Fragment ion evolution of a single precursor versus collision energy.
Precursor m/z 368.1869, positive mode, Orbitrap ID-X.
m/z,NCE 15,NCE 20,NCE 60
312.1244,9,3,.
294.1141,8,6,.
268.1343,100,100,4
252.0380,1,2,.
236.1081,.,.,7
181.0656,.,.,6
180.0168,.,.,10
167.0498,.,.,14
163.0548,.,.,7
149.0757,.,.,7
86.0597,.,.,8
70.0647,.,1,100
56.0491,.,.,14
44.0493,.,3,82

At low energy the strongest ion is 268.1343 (C14H19FNO3+), but at high energy 70.0647 (C4H8N+) outgrows it.
- Adduct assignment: [M+H]+
- Exercise: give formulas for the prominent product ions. 268.1343 C14H19FNO3+; 167.0498 C9H8FO2+; 70.0647 C4H8N+; 56.0491 C3H6N+; 44.0493 C2H6N+
- What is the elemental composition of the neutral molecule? C19H26FNO5
- Molecular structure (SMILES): COC(=O)c1cc(C2CCN(C(=O)OC(C)(C)C)CC2CO)ccc1F
